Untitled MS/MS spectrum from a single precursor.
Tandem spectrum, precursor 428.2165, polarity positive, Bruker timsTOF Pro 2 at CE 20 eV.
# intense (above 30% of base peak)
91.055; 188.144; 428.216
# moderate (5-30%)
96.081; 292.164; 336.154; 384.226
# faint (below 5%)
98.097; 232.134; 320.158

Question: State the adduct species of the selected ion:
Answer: [M+H]+
Question: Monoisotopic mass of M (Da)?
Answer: 427.2083
Question: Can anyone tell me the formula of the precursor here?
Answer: C21H29F3N3O3+
Question: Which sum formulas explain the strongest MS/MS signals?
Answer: 336.154 C14H21F3N3O3+; 188.144 C13H18N+; 91.055 C7H7+
Question: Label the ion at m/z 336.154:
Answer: C14H21F3N3O3+
Question: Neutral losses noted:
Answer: C7H8 (toluene) to 336.154
Question: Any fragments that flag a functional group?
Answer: 91.055 = benzyl/tropylium
Question: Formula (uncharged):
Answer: C21H28F3N3O3
Question: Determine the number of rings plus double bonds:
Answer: 8
Question: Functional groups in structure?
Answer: amide; tertiary amine; carbamate; benzene ring; piperidine; piperazine; trifluoromethyl
Question: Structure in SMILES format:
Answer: O=C(CC(F)(F)F)N1CCN(CC2CCN(C(=O)OCc3ccccc3)CC2)CC1
